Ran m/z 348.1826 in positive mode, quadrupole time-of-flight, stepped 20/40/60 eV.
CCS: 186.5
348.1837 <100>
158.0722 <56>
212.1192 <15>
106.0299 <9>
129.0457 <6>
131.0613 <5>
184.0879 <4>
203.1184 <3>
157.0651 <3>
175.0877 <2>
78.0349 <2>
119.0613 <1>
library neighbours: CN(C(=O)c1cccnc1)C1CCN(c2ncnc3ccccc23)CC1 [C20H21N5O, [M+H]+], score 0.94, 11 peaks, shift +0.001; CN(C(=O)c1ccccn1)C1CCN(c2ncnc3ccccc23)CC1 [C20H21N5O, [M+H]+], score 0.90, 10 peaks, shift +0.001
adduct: [M+H]+
neutral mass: 347.1746
formula: C20H21N5O
fragments: 212.1192 C13H14N3+; 158.0722 C9H8N3+; 131.0613 C8H7N2+; 129.0457 C8H5N2+; 106.0299 C6H4NO+
smiles: CN(C(=O)c1ccncc1)C1CCN(c2ncnc3ccccc23)CC1
